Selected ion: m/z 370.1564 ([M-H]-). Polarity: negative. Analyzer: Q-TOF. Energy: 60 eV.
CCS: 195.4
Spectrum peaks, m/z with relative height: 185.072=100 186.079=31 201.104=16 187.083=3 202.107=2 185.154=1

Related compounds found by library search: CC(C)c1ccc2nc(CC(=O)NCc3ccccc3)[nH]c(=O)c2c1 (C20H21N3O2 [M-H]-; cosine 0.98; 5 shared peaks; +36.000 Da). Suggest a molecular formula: C23H21N3O2. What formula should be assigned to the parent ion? C23H20N3O2-. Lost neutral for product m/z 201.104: C11H7NO. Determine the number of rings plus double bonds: 15. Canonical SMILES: c1ccc2c(NC(=O)Cc3nc4ccc(C(C)C)cc4c(=O)[nH]3)cccc2c1.
